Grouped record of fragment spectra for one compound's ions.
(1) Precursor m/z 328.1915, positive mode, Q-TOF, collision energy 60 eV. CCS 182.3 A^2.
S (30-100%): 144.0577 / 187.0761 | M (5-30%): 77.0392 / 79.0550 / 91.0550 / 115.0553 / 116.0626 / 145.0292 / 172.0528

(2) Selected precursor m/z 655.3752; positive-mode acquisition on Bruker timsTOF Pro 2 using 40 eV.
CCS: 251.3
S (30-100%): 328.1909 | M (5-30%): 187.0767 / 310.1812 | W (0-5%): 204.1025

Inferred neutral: 327.1842 from 328.1915 as [M+H]+, 327.1840 from 655.3752 as [2M+H]+
Formula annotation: C20H25NO3. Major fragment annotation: from the [2M+H]+ precursor, 328.1909 C20H26NO3+, 310.1812 C20H24NO2+, 187.0767 C12H11O2+. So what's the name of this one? 1-[5-(propan-2-yl)-1-benzofuran-3-carbonyl]-1-azaspiro[4.4]nonan-4-ol. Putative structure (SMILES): CC(C)c1ccc2occ(C(=O)N3CCC(O)C34CCCC4)c2c1.
